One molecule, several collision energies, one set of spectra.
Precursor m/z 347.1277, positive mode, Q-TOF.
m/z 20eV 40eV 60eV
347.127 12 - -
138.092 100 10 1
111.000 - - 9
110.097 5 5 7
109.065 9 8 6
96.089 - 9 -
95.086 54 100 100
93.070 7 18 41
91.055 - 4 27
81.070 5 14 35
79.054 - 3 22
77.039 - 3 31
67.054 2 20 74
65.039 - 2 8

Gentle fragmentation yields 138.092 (C8H12NO+) as the main ion, while stronger fragmentation makes 95.086 (C7H11+) the main ion.
Adduct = [M+H]+
Fragments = 138.092 C8H12NO+, 95.086 C7H11+, 93.070 C7H9+, 91.055 C7H7+, 81.070 C6H9+, 79.054 C6H7+, 77.039 C6H5+, 67.054 C5H7+
Formula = C17H19ClN4O2
Smiles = O=C(NCc1nc(-c2cccc(Cl)c2)no1)N1CCC2(CCC2)C1
